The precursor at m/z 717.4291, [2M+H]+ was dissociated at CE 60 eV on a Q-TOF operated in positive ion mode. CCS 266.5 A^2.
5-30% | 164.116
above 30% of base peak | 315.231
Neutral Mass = 358.2117
Formula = C18H26N6O2
Fragments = 164.116 C9H14N3+
Groups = carboxylic acid, piperidine, pyrimidine
Smiles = CCn1cnnc1C1CCCN(c2cc(C(C)(C)C)nc(C(=O)O)n2)C1
